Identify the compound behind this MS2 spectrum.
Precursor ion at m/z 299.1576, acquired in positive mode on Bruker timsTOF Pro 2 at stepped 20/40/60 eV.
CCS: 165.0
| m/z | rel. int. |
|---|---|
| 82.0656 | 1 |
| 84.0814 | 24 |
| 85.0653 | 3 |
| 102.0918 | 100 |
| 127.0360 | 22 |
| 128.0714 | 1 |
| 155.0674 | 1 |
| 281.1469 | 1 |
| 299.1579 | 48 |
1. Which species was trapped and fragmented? [M+H]+
2. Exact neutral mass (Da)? 298.1493
3. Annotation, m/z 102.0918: C5H12NO+
4. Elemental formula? C15H20F2N2O2
5. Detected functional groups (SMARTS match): alcohol, urea, benzene ring, pyrrolidine, aryl fluoride
6. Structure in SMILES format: N1(C(=O)NCC(C)c2ccc(F)cc2F)CCCC1CO
